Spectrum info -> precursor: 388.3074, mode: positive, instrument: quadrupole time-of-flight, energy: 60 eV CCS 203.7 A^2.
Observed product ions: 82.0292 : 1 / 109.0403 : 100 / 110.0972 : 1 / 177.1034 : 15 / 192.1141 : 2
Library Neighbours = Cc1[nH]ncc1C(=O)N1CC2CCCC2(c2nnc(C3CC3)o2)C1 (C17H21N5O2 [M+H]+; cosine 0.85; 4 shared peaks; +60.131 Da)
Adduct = [M+H]+
Neutral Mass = 387.2998
Candidate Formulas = C22H37N5O (+0.8 ppm), C21H41NO5 (+4.3 ppm), C22H42FNOS (+7.8 ppm); 9 CHNOPSFCl formulas within 10 ppm
Formula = C22H37N5O
Smiles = Cc1c(C(=O)NCC2(N3CCCCC3)CCN(C)CC2)cnn1C1CCCC1
Name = 1-cyclopentyl-5-methyl-N-({1'-methyl-[1,4'-bipiperidin]-4'-yl}methyl)-1H-pyrazole-4-carboxamide
